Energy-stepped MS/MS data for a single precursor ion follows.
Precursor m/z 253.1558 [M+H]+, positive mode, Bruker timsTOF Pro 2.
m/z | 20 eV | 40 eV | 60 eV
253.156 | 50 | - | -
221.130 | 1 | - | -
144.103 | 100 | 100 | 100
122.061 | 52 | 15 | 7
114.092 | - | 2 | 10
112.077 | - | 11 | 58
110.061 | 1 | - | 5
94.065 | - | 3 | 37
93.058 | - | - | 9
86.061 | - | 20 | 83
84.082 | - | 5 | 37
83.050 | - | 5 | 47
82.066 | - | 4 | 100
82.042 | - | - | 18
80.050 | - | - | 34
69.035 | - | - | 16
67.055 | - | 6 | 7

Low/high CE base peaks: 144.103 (C7H14NO2+) / 82.066 (C5H8N+).
Annotate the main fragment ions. 144.103 C7H14NO2+, 122.061 C7H8NO+, 112.077 C6H10NO+, 94.065 C6H8N+, 86.061 C4H8NO+, 84.082 C5H10N+, 83.050 C5H7O+, 82.066 C5H8N+. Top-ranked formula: C13H20N2O3. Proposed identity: [(2S,4S)-1-[(5-cyclopropyl-1,3-oxazol-2-yl)methyl]-4-methoxypyrrolidin-2-yl]methanol. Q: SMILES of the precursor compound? COC1CC(CO)N(Cc2ncc(C3CC3)o2)C1.
